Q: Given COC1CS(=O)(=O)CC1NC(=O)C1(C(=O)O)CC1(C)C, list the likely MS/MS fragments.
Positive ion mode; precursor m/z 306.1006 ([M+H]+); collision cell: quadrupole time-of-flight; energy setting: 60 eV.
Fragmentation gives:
166.055[371] 160.061[67](C6H10NO4+) 136.111[81](C9H14N+) 134.027[296](C4H8NO2S+) 123.044[137](C7H7O2+) 113.060[66](C6H9O2+) 108.080[63](C7H10N+) 106.068[73] 99.043[61](C5H7O2+) 96.081[134](C6H10N+) 96.044[75](C5H6NO+) 95.050[999](C6H7O+) 85.066[151](C5H9O+) 81.058[125](C5H7N+) 77.039[202](C6H5+) 67.053[174](C5H7+)
Collision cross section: 165.7
